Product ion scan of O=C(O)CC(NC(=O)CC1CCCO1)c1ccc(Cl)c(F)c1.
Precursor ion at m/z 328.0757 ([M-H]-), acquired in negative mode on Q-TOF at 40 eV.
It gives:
Intense, over 30%: [128.071, 155.007]
Moderate, 5 to 30%: [216.023]
Faint, up to 5%: [85.066, 98.061, 128.991]
